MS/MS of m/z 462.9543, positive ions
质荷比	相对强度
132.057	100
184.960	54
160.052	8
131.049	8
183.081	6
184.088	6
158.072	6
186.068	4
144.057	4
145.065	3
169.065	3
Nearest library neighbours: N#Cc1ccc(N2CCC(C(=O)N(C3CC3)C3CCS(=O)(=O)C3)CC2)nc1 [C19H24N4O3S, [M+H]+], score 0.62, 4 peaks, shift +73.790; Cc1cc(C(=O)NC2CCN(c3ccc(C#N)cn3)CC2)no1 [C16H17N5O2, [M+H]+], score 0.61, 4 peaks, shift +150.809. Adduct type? [M+H]+. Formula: C20H16Br2O3. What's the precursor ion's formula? C20H17Br2O3+. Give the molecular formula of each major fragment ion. 186.068 C12H10O2+, 184.088 C13H12O+, 183.081 C13H11O+, 160.052 C10H8O2+, 158.072 C11H10O+, 144.057 C10H8O+, 132.057 C9H8O+, 131.049 C9H7O+. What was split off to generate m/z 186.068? C8H7Br2O. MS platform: Orbitrap ID-X. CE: 60% (normalized).
